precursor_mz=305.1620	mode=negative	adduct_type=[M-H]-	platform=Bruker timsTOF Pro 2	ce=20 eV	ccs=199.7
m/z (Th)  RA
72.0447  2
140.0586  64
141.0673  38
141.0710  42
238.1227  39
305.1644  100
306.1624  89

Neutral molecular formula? C15H22N4O3. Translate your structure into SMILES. CC(C)C(NC(=O)C1CCCC(=O)N1)c1nc(C2CC2)no1.
